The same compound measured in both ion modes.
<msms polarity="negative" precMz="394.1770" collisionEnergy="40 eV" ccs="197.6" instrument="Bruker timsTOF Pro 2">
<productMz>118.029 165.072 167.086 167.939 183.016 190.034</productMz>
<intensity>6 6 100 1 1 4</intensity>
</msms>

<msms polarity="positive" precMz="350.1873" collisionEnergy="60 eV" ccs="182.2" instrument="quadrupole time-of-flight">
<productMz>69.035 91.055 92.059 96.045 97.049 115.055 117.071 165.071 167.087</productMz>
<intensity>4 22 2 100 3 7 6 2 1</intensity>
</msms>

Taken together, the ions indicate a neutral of 349.1788 from 394.1770 as [M+HCOO]-; 349.1800 from 350.1873 as [M+H]+.
formula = C21H23N3O2
fragments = from the [M+HCOO]- precursor, 167.086 C13H11-, 165.072 C13H9-
name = 1-(1,1-diphenylpropan-2-yl)-3-[(5-methyl-1,3-oxazol-4-yl)methyl]urea
smiles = C(C)(NC(=O)NCc1ncoc1C)C(c1ccccc1)c1ccccc1
